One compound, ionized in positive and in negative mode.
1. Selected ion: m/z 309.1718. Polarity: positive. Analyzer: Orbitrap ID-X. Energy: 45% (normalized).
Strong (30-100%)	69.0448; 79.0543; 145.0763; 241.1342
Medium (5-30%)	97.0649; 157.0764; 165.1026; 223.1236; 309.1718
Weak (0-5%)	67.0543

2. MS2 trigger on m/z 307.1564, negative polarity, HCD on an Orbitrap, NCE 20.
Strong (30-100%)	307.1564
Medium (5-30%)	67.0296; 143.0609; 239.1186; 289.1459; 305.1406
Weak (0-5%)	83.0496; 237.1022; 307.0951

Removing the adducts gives 308.1645 from 309.1718 as [M+H]+; 308.1637 from 307.1564 as [M-H]-.
{"formula": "C18H20N4O", "fragments": "from the [M+H]+ precursor, 241.1342 C15H17N2O+; 223.1236 C15H15N2+; 145.0763 C9H9N2+; 79.0543 C6H7+; 69.0448 C3H5N2+", "smiles": "OC1CC(Cn2cccn2)CC1Nc1ccnc2ccccc12"}
